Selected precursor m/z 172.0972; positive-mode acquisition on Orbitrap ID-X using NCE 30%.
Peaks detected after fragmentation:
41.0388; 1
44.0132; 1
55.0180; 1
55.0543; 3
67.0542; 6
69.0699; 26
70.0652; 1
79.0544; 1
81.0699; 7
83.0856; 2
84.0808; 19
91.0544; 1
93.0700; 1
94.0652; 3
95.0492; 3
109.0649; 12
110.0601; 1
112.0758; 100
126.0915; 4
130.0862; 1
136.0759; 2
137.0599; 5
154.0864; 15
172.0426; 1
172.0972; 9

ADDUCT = [M+H]+
NEUTRAL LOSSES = H2O (water) to 154.0864, C2H4O2 (acetic acid) to 112.0758
FORMULA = C8H13NO3
SMILES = O=C(O)CC1CCCCC(=O)N1
NAME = 2-(7-oxoazepan-2-yl)acetic acid
